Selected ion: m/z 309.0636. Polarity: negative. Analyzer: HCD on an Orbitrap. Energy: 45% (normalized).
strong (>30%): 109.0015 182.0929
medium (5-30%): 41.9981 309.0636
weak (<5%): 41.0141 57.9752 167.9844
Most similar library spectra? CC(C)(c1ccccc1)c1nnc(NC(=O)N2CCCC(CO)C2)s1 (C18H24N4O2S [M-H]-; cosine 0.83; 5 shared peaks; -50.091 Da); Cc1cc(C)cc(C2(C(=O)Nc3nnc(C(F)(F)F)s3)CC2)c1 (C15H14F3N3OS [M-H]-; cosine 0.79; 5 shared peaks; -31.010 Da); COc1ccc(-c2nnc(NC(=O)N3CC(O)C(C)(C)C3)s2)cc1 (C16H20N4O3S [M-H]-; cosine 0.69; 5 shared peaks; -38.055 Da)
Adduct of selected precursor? [M-H]-
Which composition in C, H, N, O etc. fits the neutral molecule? C10H13F3N4O2S
MS2 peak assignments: 167.9844 C3HF3N3S-; 41.9981 CNO-
Structural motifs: alcohol, urea, piperidine, trifluoromethyl
What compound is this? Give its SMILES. O=C(Nc1nnc(C(F)(F)F)s1)N1CCC(CO)CC1
